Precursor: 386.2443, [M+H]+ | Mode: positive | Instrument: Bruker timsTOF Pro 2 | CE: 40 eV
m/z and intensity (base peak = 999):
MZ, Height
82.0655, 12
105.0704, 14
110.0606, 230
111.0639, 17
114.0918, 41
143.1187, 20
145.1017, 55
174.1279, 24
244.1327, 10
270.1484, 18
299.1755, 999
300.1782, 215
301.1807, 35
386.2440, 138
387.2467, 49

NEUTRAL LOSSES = C4H9NO (morpholine) to 299.1755
FORMULA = C22H31N3O3
SMILES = Cc1ccccc1C1CCCN1C(=O)C1CC(=O)N(CCN2CCOCC2)C1
